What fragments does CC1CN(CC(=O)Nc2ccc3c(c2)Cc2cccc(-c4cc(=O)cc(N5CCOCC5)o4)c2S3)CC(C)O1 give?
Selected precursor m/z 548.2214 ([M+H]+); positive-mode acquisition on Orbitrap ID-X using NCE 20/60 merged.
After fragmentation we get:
strong (>30%): 128.1068
medium (5-30%): 70.0649 110.0962 548.2219 86.0598
weak (<5%): 71.0727 84.0806 405.1283 88.0755 419.1076
